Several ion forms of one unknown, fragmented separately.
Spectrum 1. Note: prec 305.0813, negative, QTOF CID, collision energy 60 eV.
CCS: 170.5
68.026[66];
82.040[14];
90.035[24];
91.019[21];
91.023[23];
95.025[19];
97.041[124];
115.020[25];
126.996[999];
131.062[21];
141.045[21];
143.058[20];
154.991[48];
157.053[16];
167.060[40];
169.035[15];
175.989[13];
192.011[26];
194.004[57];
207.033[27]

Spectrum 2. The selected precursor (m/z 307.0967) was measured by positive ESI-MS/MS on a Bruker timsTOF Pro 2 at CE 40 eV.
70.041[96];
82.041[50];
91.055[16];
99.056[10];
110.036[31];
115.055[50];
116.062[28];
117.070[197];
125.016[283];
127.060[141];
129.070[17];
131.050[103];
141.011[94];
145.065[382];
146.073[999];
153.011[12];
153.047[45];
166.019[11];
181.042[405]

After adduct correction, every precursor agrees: 306.0886 from 305.0813 as [M-H]-; 306.0894 from 307.0967 as [M+H]+.
Formula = C14H15ClN4O2
Fragments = from the [M+H]+ precursor, 181.042 C10H10ClO+, 145.065 C10H9O+, 131.050 C9H7O+, 125.016 C7H6Cl+, 117.070 C9H9+
Smiles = O=C(Cn1ccnn1)NC1CCCOc2c(Cl)cccc21
